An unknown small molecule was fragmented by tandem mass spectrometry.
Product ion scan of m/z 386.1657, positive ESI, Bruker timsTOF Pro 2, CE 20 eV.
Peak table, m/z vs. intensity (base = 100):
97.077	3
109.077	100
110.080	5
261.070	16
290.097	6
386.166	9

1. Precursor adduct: [M+H]+
2. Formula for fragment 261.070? C13H13N2O2S+
3. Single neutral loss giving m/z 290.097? C5H8N2
4. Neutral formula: C19H23N5O2S
5. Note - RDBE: 11
6. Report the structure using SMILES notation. O=c1c2c3c(sc2ncn1CCC(=O)NCc1cnn(C)c1C)CCCC3
